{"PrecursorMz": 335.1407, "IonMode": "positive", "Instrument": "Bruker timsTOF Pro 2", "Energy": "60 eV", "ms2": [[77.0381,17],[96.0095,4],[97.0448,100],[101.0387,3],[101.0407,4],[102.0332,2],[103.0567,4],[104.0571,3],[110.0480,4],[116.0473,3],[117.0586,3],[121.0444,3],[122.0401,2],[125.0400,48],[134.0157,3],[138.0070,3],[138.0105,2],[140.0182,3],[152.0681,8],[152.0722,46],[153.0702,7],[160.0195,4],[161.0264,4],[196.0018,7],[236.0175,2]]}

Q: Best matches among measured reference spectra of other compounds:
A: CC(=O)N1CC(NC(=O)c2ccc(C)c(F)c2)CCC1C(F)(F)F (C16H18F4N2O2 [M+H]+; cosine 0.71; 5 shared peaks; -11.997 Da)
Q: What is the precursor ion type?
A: [M+H]+
Q: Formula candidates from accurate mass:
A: C17H19FN2O4 (+1.6 ppm), C13H26F3O2PS (-2.7 ppm), C15H24F2N2S2 (-4.4 ppm), C11H21F3N2O6 (-5.2 ppm), C12H17F3N6O2 (-9.2 ppm); 63 CHNOPSFCl formulas within 10 ppm
Q: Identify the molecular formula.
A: C17H19FN2O4
Q: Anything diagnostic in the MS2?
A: 77.0381 = phenyl
Q: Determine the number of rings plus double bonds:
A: 9
Q: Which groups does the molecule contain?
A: carboxylic acid; amide; benzene ring; aryl fluoride
Q: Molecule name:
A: 3-[(5-tert-butyl-1,2-oxazol-3-yl)formamido]-3-(4-fluorophenyl)propanoic acid
Q: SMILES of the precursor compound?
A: CC(C)(C)c1cc(C(=O)NC(CC(=O)O)c2ccc(F)cc2)no1
